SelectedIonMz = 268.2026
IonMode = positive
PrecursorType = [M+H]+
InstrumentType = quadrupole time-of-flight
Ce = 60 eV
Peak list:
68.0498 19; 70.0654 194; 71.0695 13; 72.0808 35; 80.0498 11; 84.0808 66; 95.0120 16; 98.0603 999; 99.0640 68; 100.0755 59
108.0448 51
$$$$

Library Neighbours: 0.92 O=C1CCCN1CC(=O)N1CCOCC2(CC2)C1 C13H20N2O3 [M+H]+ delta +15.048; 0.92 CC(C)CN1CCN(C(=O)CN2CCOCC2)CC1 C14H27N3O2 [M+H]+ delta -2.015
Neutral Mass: 267.1947
Formula: C14H25N3O2
Diagnostic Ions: 70.0654 = pyrrolinium (proline/pyrrolidine immonium)
Smiles: CC(CNC(=O)C1CCC(=O)N1C)CN1CCCC1
Name: 1-methyl-N-[2-methyl-3-(pyrrolidin-1-yl)propyl]-5-oxopyrrolidine-2-carboxamide
